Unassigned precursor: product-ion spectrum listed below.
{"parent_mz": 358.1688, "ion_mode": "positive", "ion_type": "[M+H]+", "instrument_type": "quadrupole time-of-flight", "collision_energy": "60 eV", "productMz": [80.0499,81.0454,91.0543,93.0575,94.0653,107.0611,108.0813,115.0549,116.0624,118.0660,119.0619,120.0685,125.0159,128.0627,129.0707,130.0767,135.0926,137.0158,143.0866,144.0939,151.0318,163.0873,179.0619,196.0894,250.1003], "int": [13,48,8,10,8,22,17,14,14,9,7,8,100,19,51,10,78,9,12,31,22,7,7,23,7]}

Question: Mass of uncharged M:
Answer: 357.1608
Question: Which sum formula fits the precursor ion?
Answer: C20H25ClN3O+
Question: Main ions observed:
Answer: 196.0894 C11H15ClN+, 151.0318 C9H8Cl+, 144.0939 C11H12+, 129.0707 C10H9+, 128.0627 C10H8+, 125.0159 C7H6Cl+, 107.0611 C6H7N2+, 81.0454 C4H5N2+
Question: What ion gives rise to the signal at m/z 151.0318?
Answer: C9H8Cl+
Question: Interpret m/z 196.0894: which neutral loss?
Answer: C9H10N2O
Question: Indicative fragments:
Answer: 125.0159 = chlorobenzyl
Question: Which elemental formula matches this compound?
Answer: C20H24ClN3O
Question: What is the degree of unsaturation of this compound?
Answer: 10
Question: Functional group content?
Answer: amide; benzene ring; piperidine; pyrazole; aryl chloride
Question: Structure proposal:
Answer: CC1c2cn[nH]c2CCC1C(=O)N1CCC(c2ccc(Cl)cc2)CC1
Question: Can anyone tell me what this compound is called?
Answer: 5-[4-(4-chlorophenyl)piperidine-1-carbonyl]-4-methyl-4,5,6,7-tetrahydro-1H-indazole
